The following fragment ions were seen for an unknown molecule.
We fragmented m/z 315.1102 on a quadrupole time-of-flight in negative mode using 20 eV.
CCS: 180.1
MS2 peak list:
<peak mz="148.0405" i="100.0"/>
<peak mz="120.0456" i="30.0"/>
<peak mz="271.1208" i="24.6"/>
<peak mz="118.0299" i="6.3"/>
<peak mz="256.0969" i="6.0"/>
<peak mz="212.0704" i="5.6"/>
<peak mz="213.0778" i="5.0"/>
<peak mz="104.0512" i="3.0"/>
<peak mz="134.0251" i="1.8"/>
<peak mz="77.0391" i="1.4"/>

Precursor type [M-H]-; M(neutral) = 315.1102 + 1.0073 = 316.1175 Da.
10 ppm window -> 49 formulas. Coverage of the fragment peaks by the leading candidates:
C15H16N4O4 +1.0 ppm, 100%
C10H17ClN8O2 +3.7 ppm, 100%
C13H21N2O5P -4.2 ppm, 100%
C9H17N8O3P +4.3 ppm, 100%
Coverage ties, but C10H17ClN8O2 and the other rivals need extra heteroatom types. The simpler C15H16N4O4 is right (+1.0 ppm; RDBE 10).
With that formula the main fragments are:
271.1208 C14H15N4O2-, loss of CO2
213.0778 C11H9N4O-, loss of C4H6O3
148.0405 C8H6NO2-, loss of C7H9N3O2
120.0456 C7H6NO-, loss of C8H9N3O3
118.0299 C7H4NO-, loss of C8H11N3O3
Substructure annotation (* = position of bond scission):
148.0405 *Cn1c(=O)oc2ccccc21
Structure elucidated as C(Cn1ccc(NC(=O)Cn2c(=O)oc3ccccc32)n1)OC; its formula is C15H16N4O4.
